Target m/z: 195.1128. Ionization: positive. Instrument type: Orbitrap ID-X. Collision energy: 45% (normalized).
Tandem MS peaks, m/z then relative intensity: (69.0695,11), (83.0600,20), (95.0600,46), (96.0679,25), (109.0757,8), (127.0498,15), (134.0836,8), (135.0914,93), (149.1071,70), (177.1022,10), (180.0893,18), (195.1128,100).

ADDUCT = [M+H]+
NEUTRAL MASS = 194.1055
FORMULA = C10H14N2O2
FRAGMENTS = 149.1071 C9H13N2+; 135.0914 C8H11N2+; 96.0679 C5H8N2+; 95.0600 C5H7N2+; 83.0600 C4H7N2+
SMILES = Cc1cn2c(n1)C(C)CC(C(=O)O)C2
